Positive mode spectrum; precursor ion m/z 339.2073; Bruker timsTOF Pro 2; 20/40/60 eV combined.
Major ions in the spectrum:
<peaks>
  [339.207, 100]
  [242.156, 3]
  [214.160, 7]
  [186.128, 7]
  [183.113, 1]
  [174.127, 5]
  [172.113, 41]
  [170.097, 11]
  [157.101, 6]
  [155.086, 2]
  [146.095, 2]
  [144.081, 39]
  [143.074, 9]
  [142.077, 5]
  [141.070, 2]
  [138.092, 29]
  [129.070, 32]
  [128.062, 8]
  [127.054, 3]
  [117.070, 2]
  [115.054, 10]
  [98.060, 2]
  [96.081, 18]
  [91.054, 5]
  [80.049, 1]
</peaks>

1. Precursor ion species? [M+H]+
2. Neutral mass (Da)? 338.1994
3. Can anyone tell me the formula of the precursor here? C21H27N2O2+
4. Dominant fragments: 172.113 C12H14N+, 170.097 C12H12N+, 144.081 C10H10N+, 143.074 C10H9N+, 138.092 C8H12NO+, 129.070 C10H9+, 115.054 C9H7+, 96.081 C6H10N+
5. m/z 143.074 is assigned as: C10H9N+
6. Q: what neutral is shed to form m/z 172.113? C9H13NO2
7. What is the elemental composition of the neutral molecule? C21H26N2O2
8. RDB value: 10
9. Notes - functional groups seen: amide, benzene ring
10. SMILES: Cc1noc(C)c1C(C)(C)C(=O)N1Cc2ccccc2C2(CCC2)C1
